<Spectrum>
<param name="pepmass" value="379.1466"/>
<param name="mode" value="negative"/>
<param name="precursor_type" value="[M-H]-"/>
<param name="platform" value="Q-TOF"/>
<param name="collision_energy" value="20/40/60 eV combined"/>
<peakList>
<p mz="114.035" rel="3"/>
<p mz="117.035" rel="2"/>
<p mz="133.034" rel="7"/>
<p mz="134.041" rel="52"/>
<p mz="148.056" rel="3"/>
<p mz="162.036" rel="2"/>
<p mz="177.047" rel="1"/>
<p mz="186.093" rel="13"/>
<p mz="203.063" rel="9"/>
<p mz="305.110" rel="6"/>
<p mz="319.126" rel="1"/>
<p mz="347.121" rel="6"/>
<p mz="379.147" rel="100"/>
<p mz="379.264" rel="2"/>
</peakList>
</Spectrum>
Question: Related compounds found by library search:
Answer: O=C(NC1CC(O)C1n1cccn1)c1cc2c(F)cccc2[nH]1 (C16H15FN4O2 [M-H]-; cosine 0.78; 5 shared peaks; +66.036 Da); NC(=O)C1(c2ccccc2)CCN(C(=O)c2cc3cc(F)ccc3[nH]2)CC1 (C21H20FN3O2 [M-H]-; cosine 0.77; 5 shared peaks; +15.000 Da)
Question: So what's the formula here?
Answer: C22H21FN2O3
Question: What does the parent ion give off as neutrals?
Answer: CH4O (methanol) to 347.121
Question: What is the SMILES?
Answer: COC(=O)C1(c2ccccc2)CCN(C(=O)c2cc3c(F)cccc3[nH]2)CC1
